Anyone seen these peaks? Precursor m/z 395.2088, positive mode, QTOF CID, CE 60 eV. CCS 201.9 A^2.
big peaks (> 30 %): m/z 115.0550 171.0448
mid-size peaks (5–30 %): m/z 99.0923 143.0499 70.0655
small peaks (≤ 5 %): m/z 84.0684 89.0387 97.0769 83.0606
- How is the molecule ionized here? [M+H]+
- Formulas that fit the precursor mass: C17H29F3N4OS (+0.3 ppm), C18H34O7S (-2.5 ppm), C22H26N4O3 (+2.6 ppm); 70 CHNOPSFCl formulas within 10 ppm
- Give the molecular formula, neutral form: C22H26N4O3
- Which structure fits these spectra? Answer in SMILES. O=C(c1cc2ccccc2cc1O)N1CCN(Cc2noc(C(C)(C)C)n2)CC1
